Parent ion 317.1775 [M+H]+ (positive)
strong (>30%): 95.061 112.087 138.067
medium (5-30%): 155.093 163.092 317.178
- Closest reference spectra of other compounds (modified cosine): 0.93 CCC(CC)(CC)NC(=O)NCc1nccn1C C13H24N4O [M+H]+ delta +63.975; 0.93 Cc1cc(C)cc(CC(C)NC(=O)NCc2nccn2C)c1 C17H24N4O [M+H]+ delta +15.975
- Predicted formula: C17H21FN4O
- Precursor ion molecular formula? C17H22FN4O+
- Peak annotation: 138.067 C6H8N3O+, 112.087 C5H10N3+, 95.061 C5H7N2+
- Mass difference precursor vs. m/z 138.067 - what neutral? C11H14FN
- Suggested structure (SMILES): n1(C)ccnc1CNC(=O)NC1c2cccc(F)c2CCC1C
- Proposed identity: 1-(5-fluoro-2-methyl-1,2,3,4-tetrahydronaphthalen-1-yl)-3-[(1-methyl-1H-imidazol-2-yl)methyl]urea
- Instrument: Bruker timsTOF Pro 2
- Which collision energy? 20 eV
- CCS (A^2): 177.3
